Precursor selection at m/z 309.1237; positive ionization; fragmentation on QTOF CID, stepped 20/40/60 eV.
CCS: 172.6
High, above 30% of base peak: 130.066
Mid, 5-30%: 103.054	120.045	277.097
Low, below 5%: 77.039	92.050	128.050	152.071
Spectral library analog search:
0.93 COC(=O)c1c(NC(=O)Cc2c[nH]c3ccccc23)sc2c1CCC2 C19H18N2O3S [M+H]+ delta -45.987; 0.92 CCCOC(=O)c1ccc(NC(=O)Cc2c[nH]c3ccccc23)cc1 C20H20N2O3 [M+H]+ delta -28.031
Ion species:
[M+H]+
Provide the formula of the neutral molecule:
C18H16N2O3
Can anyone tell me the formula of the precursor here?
C18H17N2O3+
Fragmentation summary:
277.097 C17H13N2O2+, 152.071 C8H10NO2+, 130.066 C9H8N+, 120.045 C7H6NO+, 77.039 C6H5+
Proposed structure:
COC(=O)c1ccccc1NC(=O)Cc1c[nH]c2ccccc12
